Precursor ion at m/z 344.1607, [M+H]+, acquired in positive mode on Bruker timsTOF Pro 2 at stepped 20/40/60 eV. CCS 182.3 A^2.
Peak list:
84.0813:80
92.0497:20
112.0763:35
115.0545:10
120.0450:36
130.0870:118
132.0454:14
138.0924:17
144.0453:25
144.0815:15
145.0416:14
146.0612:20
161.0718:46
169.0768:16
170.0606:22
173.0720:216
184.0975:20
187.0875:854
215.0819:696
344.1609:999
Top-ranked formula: C18H21N3O4
Structure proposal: CC1(C(=O)O)CCN(C(=O)CCCc2nc3ccccc3c(=O)[nH]2)C1
